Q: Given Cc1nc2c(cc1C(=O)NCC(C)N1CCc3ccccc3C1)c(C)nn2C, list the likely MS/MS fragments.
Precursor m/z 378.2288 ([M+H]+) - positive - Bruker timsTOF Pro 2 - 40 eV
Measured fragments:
- dominant (> 30 %): 188.083
- intermediate (5–30 %): 245.141, 160.088
CCS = 199.5
